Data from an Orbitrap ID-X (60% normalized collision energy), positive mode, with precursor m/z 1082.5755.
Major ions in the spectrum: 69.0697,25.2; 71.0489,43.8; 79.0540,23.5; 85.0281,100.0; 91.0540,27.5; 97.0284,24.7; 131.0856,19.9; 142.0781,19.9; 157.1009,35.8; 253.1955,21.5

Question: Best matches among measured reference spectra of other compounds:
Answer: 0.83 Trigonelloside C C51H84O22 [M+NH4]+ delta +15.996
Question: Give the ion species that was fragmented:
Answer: [M+NH4]+
Question: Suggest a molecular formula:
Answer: C51H84O23
Question: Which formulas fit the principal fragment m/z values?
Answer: 85.0281 C4H5O2+, 71.0489 C4H7O+, 69.0697 C5H9+
Question: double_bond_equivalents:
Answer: 10
Question: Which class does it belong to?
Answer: Lipids and lipid-like molecules > Steroids and steroid derivatives > Steroidal glycosides
Question: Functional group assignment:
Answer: alcohol, glycoside, steroid-type tetracycle
Question: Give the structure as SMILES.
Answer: CC(CCC1(O)OC2CC3C4CC=C5CC(OC6OC(CO)C(OC7OC(CO)C(O)C(O)C7O)C(O)C6OC6OC(C)C(O)C(O)C6O)CCC5(C)C4CCC3(C)C2C1C)COC1OC(CO)C(O)C(O)C1O
Question: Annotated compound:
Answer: Protodeltonin
